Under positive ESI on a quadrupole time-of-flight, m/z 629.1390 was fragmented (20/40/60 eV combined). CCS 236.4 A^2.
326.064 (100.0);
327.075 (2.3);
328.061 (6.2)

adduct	[2M+Na]+
formula	C13H15F2NO3S
